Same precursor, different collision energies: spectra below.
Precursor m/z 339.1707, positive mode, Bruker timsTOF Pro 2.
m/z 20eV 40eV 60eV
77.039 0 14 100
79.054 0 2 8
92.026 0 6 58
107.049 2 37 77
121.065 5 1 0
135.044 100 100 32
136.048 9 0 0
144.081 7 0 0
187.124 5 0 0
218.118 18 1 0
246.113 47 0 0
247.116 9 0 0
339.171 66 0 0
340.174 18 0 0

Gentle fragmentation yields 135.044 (C8H7O2+) as the main ion, while stronger fragmentation makes 77.039 (C6H5+) the main ion.
Adduct: [M+H]+
Fragments: 246.113 C14H16NO3+, 218.118 C13H16NO2+, 135.044 C8H7O2+, 107.049 C7H7O+, 92.026 C6H4O+, 77.039 C6H5+
Formula: C20H22N2O3
Smiles: COc1cccc(C(=O)N2CCC(C(=O)Nc3ccccc3)CC2)c1
